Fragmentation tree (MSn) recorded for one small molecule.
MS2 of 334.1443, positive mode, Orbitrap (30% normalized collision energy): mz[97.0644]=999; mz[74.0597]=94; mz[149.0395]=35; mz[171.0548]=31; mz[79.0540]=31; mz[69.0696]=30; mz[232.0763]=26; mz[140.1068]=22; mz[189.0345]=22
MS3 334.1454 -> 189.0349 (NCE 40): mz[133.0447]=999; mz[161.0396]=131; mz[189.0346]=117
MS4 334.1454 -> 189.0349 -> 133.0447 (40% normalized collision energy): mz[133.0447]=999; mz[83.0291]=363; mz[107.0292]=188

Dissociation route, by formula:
C18H21FNO4+ -(C7H15NO2)-> C11H6FO2+ -(C2O2)-> C9H6F+
- Name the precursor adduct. [M+H]+
- What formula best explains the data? C18H20FNO4
- Inferred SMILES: O=C(Cc1coc2cc(F)ccc12)N1CCOC2(CCCOC2)C1
- What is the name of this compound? 1-{1,8-dioxa-4-azaspiro[5.5]undecan-4-yl}-2-(6-fluoro-1-benzofuran-3-yl)ethan-1-one
